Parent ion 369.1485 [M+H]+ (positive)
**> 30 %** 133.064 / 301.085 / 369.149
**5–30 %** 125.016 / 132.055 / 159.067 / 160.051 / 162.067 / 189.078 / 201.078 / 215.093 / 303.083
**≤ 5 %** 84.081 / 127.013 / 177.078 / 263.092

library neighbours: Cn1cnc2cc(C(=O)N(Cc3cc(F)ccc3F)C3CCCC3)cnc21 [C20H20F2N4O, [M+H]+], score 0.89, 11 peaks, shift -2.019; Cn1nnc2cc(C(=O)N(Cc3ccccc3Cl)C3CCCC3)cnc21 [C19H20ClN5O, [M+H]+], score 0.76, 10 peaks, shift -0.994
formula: C20H21ClN4O
fragments: 301.085 C15H14ClN4O+, 215.093 C11H11N4O+, 201.078 C10H9N4O+, 162.067 C8H8N3O+, 160.051 C8H6N3O+, 159.067 C8H7N4+, 132.055 C7H6N3+, 125.016 C7H6Cl+
smiles: Cn1cnc2cc(C(=O)N(Cc3ccccc3Cl)C3CCCC3)cnc21
instrument: Bruker timsTOF Pro 2
collision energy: 20/40/60 eV combined
ccs: 190.7
